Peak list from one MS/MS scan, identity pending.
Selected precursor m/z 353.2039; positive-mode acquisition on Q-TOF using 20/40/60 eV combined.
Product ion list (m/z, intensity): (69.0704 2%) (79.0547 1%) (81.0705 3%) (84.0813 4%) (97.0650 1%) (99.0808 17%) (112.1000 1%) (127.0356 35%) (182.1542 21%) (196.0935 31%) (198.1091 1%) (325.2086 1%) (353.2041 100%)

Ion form [M+H]+; neutral M computed as 353.2039 - 1.0073 = 352.1966.
Filtering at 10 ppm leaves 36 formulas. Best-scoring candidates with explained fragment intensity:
C19H26F2N2O2 +1.1 ppm, 97%
C13H28N4O7 +2.3 ppm, 67%
C12H23F3N8O +5.5 ppm, 71%
C14H29FN4O3S +6.2 ppm, 67%
Going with C19H26F2N2O2 here - most fragments fit it, +1.1 ppm off, RDBE 7.
Assigned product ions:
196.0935 C11H12F2N+, loss of C8H15NO2
182.1542 C11H20NO+, loss of C8H7F2NO
127.0356 C7H5F2+, loss of C12H22N2O2
99.0808 C6H11O+, loss of C13H16F2N2O
84.0813 C5H10N+, loss of C14H17F2NO2; tetrahydropyridinium (piperidine type)
Structural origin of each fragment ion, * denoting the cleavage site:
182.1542 *CCCC(*)N(C)CC1CCOCC1
127.0356 *Cc1ccc(F)cc1F
99.0808 *CC1CCOCC1
Compound: CN(CC1CCOCC1)C1CCCN(Cc2ccc(F)cc2F)C1=O; Formula: C19H26F2N2O2
Alternative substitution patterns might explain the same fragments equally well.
